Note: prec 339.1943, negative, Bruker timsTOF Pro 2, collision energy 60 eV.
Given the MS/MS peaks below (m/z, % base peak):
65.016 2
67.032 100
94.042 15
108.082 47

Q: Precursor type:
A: [M-H]-
Q: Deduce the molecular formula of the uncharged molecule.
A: C18H24N6O
Q: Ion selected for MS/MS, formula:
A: C18H23N6O-
Q: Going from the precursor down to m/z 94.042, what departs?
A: C14H19N3O
Q: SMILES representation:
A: O=C(NCC1CCCN1c1cccnn1)c1ccnn1C1CCCC1
